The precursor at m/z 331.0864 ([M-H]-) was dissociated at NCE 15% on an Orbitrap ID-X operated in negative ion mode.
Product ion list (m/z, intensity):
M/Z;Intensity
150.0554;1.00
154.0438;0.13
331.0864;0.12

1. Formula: C15H16N4O3S
2. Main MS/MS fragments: 154.0438 C6H8N3S-, 150.0554 C8H8NO2-
3. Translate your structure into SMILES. COC(=O)c1ccc(NC(=O)Nc2c3c(nn2C)CSC3)cc1
